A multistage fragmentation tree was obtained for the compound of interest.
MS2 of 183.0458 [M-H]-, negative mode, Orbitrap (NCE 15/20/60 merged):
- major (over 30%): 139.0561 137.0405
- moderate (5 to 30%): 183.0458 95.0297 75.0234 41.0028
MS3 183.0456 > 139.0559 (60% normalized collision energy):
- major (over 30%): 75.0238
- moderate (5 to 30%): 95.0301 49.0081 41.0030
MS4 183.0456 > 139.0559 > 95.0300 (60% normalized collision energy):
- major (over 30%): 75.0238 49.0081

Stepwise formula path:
C9H8FO3- -(CO2)-> C8H8FO- -(C2H4O)-> C6H4F-
{"formula": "C9H9FO3", "smiles": "CC(O)(C(=O)O)c1cccc(F)c1"}
